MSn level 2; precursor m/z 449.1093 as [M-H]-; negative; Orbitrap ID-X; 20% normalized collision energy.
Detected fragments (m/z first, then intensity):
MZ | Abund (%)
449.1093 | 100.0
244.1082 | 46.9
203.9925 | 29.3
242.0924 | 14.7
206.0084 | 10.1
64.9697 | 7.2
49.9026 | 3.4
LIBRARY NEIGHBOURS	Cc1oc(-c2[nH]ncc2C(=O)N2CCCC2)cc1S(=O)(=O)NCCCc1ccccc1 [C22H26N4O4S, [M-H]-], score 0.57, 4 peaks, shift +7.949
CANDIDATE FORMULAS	C15H26ClF6O4P (+1.0 ppm), C22H26O6S2 (-1.1 ppm), C20H20F2N4O4S (-1.7 ppm), C16H16F2N10O2S (+4.3 ppm); 166 CHNOPSFCl formulas within 5 ppm
FORMULA	C20H20F2N4O4S
FRAGMENTS	244.1082 C13H14N3O2-; 242.0924 C13H12N3O2-; 64.9697 HO2S-
SMILES	Cc1oc(-c2[nH]ncc2C(=O)N2CCCC2)cc1S(=O)(=O)NCc1cc(F)ccc1F
NAME	N-[(2,5-DIFLUOROPHENYL)METHYL]-2-METHYL-5-[4-(PYRROLIDINE-1-CARBONYL)-1H-PYRAZOL-5-YL]FURAN-3-SULFONAMIDE
